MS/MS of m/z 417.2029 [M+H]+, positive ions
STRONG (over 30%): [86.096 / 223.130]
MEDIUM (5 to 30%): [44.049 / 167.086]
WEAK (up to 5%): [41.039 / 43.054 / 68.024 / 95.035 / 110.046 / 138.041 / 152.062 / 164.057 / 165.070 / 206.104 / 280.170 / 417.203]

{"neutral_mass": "416.1961", "candidate_formulas": "C22H34ClFO2S (+1.0 ppm), C23H24N6O2 (-1.1 ppm), C17H30Cl2N8 (-3.4 ppm), C12H26F6N6O3 (-3.4 ppm), C18H32F3O5P (+4.0 ppm); 63 CHNOPSFCl formulas within 5 ppm", "formula": "C23H24N6O2", "groups": "amide; benzene ring", "smiles": "CC(C)CC(NC(=O)Cc1ccc(-c2ccccc2)cc1)c1nc(-c2ncn[nH]2)no1", "instrument": "Orbitrap ID-X, MSn scans merged into one pseudo-MS2", "collision_energy": "merged NCE 15/20/40/60"}
